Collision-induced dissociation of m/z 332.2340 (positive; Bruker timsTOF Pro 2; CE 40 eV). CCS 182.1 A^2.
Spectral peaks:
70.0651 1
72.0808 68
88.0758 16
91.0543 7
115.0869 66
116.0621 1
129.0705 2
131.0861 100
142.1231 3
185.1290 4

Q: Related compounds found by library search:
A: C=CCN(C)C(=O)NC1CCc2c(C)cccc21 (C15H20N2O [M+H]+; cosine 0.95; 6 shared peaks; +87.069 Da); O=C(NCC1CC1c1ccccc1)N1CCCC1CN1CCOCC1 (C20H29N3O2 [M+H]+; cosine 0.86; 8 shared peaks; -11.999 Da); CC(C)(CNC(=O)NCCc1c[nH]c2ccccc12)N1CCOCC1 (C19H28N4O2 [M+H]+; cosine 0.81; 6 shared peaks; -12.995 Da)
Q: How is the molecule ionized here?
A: [M+H]+
Q: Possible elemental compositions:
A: C19H29N3O2 (+2.3 ppm), C17H34NO3P (-2.7 ppm), C14H30ClN7 (+4.8 ppm), C12H26FN9O (+6.9 ppm), C17H28F3N3 (+9.6 ppm); 14 CHNOPSFCl formulas within 10 ppm
Q: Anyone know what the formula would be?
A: C19H29N3O2
Q: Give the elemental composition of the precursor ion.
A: C19H30N3O2+
Q: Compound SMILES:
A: CC(C)(CNC(=O)NC1CCCc2ccccc21)N1CCOCC1
